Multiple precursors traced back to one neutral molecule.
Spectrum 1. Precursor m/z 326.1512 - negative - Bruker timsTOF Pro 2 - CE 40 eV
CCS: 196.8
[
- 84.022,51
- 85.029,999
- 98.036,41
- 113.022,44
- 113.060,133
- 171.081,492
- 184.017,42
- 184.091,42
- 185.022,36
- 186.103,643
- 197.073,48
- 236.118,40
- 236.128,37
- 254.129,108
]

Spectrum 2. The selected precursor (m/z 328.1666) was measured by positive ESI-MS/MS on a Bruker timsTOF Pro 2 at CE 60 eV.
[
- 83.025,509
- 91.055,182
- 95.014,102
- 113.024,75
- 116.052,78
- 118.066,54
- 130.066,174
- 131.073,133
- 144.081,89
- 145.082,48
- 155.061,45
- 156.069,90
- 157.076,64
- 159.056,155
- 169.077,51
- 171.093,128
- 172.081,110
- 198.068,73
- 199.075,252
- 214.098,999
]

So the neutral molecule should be 327.1585 from 326.1512 as [M-H]-, 327.1593 from 328.1666 as [M+H]+.
- Which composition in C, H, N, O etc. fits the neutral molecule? C18H21N3O3
- Annotated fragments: from the [M+H]+ precursor, 214.098 C12H12N3O+, 171.093 C11H11N2+, 156.069 C10H8N2+, 95.014 C5H3O2+, 91.055 C7H7+
- Which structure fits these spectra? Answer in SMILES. CCOC(=O)C1(C(=O)Nc2cc(-c3ccccc3C)nn2C)CC1
